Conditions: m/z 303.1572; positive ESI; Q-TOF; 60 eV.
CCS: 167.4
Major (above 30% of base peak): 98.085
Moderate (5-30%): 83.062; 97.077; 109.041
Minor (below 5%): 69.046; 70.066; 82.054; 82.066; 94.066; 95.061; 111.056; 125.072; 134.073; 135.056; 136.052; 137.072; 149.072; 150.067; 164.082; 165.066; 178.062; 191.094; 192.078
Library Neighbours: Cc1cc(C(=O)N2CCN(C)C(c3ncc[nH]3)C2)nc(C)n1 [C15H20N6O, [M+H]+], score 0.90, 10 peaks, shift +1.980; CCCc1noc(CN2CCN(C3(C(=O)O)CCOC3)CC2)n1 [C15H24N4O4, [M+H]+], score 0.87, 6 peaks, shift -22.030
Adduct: [M+H]+
Neutral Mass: 302.1491
Formula: C14H18N6O2
Fragments: 164.082 C8H10N3O+; 109.041 C5H5N2O+; 98.085 C5H10N2+; 97.077 C5H9N2+; 83.062 C4H7N2+
Smiles: c1(C(=O)N2CCN(C)C(c3ncc[nH]3)C2)cc(C)nc(O)n1
